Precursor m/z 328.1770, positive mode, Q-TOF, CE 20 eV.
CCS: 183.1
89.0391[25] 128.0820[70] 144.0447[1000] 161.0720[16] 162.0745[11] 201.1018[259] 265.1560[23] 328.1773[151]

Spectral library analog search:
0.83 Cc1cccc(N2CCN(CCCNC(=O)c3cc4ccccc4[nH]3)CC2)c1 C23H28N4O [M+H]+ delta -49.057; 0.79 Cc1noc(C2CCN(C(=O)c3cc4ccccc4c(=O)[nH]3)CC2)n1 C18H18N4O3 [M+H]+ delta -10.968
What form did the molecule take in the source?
[M+H]+
Formulas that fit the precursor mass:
C17H21N5O2 (+0.6 ppm), C13H26FNO7 (+1.2 ppm), C17H29NOS2 (+2.0 ppm), C11H26ClN5O4 (+7.3 ppm), C12H27FN3O4P (-7.9 ppm); 28 CHNOPSFCl formulas within 10 ppm
Candidate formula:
C17H21N5O2
Identify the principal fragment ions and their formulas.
201.1018 C12H13N2O+; 144.0447 C9H6NO+; 128.0820 C5H10N3O+
Rings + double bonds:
10
Structure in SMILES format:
CN(C)Cc1nc(C(C)(C)NC(=O)c2cc3ccccc3[nH]2)no1
State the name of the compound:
N-(2-{5-[(dimethylamino)methyl]-1,2,4-oxadiazol-3-yl}propan-2-yl)-1H-indole-2-carboxamide
